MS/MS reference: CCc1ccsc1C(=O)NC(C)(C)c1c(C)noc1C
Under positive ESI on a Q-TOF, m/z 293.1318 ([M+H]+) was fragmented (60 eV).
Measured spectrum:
Ion at 77.0393, int. 779; Ion at 80.0502, int. 678 "C5H6N+"; Ion at 81.0579, int. 410; Ion at 94.0656, int. 364 "C6H8N+"; Ion at 96.0815, int. 809 "C6H10N+"; Ion at 97.0112, int. 340 "C5H5S+"; Ion at 111.0270, int. 739 "C6H7S+"; Ion at 139.0214, int. 999 "C7H7OS+"
CCS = 170.8
